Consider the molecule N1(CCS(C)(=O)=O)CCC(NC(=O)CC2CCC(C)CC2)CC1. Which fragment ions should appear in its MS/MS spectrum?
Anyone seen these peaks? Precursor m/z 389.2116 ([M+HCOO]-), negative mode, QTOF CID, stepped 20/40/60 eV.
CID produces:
- minor, below 5%: 299.2132, 345.1805
- major, above 30% of base peak: 237.1972, 343.2069, 389.2122
Collision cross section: 195.4
